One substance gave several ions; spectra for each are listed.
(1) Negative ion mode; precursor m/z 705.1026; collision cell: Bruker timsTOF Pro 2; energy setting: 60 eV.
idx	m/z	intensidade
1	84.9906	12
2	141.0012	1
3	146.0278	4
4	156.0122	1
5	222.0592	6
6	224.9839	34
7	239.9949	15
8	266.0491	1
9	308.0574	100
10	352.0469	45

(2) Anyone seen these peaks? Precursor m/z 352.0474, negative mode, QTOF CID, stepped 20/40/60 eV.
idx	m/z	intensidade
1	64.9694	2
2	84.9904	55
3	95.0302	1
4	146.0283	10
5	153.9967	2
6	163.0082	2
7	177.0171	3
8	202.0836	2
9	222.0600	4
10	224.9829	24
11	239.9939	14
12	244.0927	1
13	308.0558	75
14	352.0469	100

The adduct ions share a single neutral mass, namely 353.0549 from 705.1026 as [2M-H]-, 353.0547 from 352.0474 as [M-H]-.
1. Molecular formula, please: C13H14F3NO5S
2. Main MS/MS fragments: from the [2M-H]- precursor, 308.0574 C12H13F3NO3S-; 224.9839 C7H4F3O3S-; 222.0592 C11H12NO2S-; 146.0278 C5H8NO2S-; 84.9906 CF3O-
3. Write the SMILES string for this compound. O=C(O)C1CCN(S(=O)(=O)c2cccc(OC(F)(F)F)c2)CC1
